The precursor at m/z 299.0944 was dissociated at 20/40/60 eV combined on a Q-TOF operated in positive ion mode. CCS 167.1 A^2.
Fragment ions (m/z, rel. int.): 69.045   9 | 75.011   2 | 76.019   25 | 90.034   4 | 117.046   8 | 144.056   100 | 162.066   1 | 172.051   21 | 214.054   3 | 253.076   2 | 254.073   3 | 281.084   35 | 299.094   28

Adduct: [M+H]+
Formula: C15H11FN4O2
Groups: amide; phenol; benzene ring; pyridine; pyrazole; aryl fluoride
Smiles: O=C(Nc1cc(F)ccc1O)c1cc(-n2cccn2)ccn1
Name: N-(5-fluoro-2-hydroxyphenyl)-4-(1H-pyrazol-1-yl)pyridine-2-carboxamide
